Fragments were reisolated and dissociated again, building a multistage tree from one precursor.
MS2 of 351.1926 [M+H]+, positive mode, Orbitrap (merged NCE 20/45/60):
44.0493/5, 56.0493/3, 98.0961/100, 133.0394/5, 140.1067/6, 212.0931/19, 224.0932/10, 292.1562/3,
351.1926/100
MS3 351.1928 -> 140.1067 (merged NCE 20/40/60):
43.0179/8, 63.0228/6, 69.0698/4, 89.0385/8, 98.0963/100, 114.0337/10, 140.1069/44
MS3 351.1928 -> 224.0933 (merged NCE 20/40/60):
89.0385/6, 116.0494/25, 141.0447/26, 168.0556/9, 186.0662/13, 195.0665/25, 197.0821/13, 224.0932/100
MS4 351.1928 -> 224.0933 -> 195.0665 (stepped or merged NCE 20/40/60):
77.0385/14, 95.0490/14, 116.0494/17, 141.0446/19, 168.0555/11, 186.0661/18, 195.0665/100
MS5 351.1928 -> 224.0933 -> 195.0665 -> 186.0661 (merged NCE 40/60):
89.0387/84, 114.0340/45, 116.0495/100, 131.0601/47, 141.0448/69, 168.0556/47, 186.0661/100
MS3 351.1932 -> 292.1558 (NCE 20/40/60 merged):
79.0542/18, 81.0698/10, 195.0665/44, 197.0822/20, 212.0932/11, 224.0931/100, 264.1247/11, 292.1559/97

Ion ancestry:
C19H23N6O+ -(C11H9N5)-> C8H14NO+
C19H23N6O+ -(C7H13NO)-> C12H10N5+ -(CH3N)-> C11H7N4+
C19H23N6O+ -(C2H5NO)-> C17H18N5+
FORMULA	C19H22N6O
SMILES	CC(=O)N1CCC(CNc2ncnc3c2ncn3-c2ccccc2)CC1
